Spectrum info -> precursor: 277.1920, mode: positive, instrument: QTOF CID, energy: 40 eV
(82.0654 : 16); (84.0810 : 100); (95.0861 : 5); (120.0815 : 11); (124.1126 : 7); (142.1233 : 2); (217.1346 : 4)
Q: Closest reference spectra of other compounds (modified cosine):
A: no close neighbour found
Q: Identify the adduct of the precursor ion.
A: [M+H]+
Q: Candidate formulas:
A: C9H24N8S (+0.9 ppm), C14H29O3P (-2.6 ppm), C16H24N2O2 (+3.4 ppm), C13H28N2O2S (-8.8 ppm), C11H22F2N6 (-9.7 ppm); 9 CHNOPSFCl formulas within 10 ppm
Q: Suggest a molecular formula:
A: C16H24N2O2
Q: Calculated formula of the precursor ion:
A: C16H25N2O2+
Q: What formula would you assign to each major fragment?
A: 120.0815 C8H10N+, 84.0810 C5H10N+, 82.0654 C5H8N+
Q: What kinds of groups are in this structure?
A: amide; alcohol; tertiary amine; benzene ring; pyrrolidine
Q: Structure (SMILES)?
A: Cc1ccccc1NC(=O)CN1CCCC1CC(C)O
